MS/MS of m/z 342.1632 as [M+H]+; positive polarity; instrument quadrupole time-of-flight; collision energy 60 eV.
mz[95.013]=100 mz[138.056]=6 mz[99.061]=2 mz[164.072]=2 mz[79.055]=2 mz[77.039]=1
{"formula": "C16H21F2N3O3", "groups": "amide; urea; piperazine; furan", "smiles": "C(=O)(c1ccco1)N1CCN(C(=O)NC2CCC(F)(F)CC2)CC1"}
